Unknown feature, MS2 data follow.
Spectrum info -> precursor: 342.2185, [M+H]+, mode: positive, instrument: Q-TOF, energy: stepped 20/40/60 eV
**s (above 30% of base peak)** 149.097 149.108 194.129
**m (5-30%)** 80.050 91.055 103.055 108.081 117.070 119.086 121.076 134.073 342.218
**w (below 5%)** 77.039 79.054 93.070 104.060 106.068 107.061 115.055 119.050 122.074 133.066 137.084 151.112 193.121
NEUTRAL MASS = 341.2103
FORMULA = C20H27N3O2
GROUPS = methoxy, urea, benzene ring, pyridine
SMILES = CCC(c1ccncc1)N(C)C(=O)NC(C)c1cc(C)ccc1OC
